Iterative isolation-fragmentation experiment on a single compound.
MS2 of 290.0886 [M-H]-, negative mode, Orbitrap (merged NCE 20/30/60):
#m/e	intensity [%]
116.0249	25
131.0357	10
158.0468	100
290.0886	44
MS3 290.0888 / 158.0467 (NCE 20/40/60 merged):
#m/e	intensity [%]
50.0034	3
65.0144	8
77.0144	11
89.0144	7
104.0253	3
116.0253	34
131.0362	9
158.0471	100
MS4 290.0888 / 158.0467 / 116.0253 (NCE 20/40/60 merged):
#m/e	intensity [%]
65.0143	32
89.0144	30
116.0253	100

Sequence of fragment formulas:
C12H12N5O4-, minus C5H8O4 gives C7H4N5-, minus CH2N2 gives C6H2N3-
{"formula": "C12H13N5O4", "class": "Nucleosides, nucleotides, and analogues > Pyrrolopyrimidine nucleosides and nucleotides", "np_class": "Carbohydrates / Nucleosides", "name": "Toyocamycin", "smiles": "OC1C(O)C(CO)OC1n1cc(C#N)c2c(N)ncnc21"}
